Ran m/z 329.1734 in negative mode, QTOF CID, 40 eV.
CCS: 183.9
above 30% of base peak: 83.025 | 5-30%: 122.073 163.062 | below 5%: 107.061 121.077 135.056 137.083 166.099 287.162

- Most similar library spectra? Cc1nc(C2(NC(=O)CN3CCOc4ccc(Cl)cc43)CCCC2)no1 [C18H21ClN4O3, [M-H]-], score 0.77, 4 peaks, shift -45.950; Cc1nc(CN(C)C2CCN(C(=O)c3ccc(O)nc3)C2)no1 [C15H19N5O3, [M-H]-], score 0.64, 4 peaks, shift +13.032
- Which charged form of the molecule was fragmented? [M-H]-
- Possible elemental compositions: C16H22N6O2 (+0.8 ppm), C13H23FN6O3 (-2.7 ppm), C16H24F6 (+7.4 ppm), C12H28ClFN4O3 (-8.2 ppm); 34 CHNOPSFCl formulas within 10 ppm
- what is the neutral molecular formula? C16H22N6O2
- Which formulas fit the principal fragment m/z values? 287.162 C14H19N6O-, 163.062 C7H7N4O-, 137.083 C6H9N4-, 122.073 C6H8N3-, 107.061 C6H7N2-, 83.025 C3H3N2O-
- Any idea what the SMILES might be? CCc1ncc(NC(=O)N2CCCCCC2c2noc(C)n2)cn1
